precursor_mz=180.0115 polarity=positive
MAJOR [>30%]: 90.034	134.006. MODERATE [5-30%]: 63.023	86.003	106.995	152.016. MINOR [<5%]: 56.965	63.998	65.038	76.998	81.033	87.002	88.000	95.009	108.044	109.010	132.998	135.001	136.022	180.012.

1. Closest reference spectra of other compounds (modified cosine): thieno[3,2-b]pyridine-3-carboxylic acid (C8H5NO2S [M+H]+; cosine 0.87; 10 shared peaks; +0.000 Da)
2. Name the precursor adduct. [M+H]+
3. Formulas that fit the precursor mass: C8H5NO2S (+0.7 ppm)
4. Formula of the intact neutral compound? C8H5NO2S
5. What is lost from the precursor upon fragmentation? CO (carbon monoxide) to 152.016; CH2O2 (formic acid (or H2O + CO)) to 134.006
6. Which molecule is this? Benzothiazole-2-carboxylic acid
7. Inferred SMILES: O=C(O)c1nc2ccccc2s1
8. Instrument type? Orbitrap ID-X
9. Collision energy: 60% (normalized)
